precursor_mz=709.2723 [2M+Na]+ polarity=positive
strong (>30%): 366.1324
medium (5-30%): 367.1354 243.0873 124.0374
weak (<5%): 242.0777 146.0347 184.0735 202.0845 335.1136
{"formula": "C19H21NO5", "fragments": "366.1324 C19H21NNaO5+; 124.0374 C4H7NNaO2+", "smiles": "c1ccc(OC)c(OCC(=O)NC(C)(C(=O)OC)c2ccccc2)c1", "instrument": "Bruker timsTOF Pro 2", "collision_energy": "60 eV", "ccs": "252.4"}
